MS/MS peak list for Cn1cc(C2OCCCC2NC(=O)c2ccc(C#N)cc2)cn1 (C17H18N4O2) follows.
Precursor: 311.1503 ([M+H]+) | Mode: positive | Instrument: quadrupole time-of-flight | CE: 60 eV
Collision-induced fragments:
102.034=100.0 "C7H4N+"
95.061=77.9 "C5H7N2+"
130.029=25.3 "C8H4NO+"
130.042=11.7 "C7H4N3+"
109.077=10.5 "C6H9N2+"
75.023=6.0 "C6H3+"
137.071=5.8 "C7H9N2O+"
83.060=4.2 "C4H7N2+"
123.057=3.8 "C6H7N2O+"
93.045=3.5 "C5H5N2+"
80.049=3.1 "C5H6N+"
82.067=2.3 "C5H8N+"
120.045=2.1 "C7H6NO+"
94.065=2.0 "C6H8N+"
CCS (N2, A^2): 182.0
